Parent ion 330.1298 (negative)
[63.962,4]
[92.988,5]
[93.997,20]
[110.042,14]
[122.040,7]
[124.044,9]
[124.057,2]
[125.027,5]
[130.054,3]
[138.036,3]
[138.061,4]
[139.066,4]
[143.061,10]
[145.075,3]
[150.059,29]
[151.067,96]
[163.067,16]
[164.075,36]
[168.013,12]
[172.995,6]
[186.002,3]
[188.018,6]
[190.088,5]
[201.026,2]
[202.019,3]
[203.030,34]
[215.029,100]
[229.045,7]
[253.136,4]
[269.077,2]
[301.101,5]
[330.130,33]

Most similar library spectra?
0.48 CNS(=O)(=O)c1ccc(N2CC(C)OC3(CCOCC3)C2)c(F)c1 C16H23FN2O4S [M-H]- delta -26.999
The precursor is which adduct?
[M-H]-
Exact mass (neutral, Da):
331.1366
Formula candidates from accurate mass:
C14H19F6NO (0.0 ppm), C14H22FN3O3S (+1.5 ppm), C25H17N (+3.0 ppm), C14H25N3O2S2 (-5.3 ppm); 52 CHNOPSFCl formulas within 10 ppm
Neutral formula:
C14H22FN3O3S
What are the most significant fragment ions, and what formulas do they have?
203.030 C7H8FN2O2S-, 110.042 C6H5FN-, 93.997 CH4NO2S-
From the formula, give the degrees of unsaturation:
5
Which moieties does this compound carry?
alcohol, secondary amine, aniline nitrogen, sulfonamide, benzene ring, piperidine, aryl fluoride
Structure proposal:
CNS(=O)(=O)c1ccc(N2CCC(NCCO)CC2)c(F)c1
Instrument:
Bruker timsTOF Pro 2
CE:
40 eV
CCS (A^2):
188.2
